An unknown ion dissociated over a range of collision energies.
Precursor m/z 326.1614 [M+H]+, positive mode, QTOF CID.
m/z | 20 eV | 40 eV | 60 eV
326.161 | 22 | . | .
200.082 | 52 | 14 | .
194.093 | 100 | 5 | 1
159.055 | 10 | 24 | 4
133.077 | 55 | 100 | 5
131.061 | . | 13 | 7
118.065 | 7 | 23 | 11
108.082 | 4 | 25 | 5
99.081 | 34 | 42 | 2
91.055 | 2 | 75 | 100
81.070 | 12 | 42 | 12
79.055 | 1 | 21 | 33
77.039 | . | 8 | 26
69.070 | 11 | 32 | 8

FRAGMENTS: 159.055 C9H7N2O+, 133.077 C8H9N2+, 131.061 C8H7N2+, 99.081 C6H11O+, 91.055 C7H7+, 81.070 C6H9+, 79.055 C6H7+, 77.039 C6H5+
FORMULA: C17H19N5O2
SMILES: CCC1(Cn2cc(-c3nc(-c4ccc(C)cc4)no3)nn2)COC1
